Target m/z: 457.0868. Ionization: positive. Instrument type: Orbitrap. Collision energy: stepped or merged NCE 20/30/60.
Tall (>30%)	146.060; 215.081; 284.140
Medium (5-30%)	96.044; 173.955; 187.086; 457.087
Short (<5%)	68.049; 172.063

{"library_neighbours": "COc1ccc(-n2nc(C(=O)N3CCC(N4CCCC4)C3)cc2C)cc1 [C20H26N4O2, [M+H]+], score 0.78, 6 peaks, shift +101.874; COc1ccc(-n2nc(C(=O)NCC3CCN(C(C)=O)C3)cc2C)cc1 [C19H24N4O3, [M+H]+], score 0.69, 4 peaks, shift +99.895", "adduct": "[M+H]+", "formula": "C21H21BrN4O3", "smiles": "COc1cccc(-c2cc(C(=O)N3CCC(Oc4ncccc4Br)C3)n(C)n2)c1"}
